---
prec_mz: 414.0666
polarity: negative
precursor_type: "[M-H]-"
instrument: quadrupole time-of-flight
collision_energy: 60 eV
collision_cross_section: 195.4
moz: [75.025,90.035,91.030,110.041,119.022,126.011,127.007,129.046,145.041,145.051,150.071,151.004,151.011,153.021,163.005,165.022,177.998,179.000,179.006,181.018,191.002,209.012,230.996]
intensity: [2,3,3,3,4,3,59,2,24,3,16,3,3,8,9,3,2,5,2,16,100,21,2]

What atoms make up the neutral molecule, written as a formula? C20H15ClFN3O4. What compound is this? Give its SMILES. O=C(OCc1cc(=O)n2cc(Cl)ccc2n1)C1CCN(c2ccc(F)cc2)C1=O.
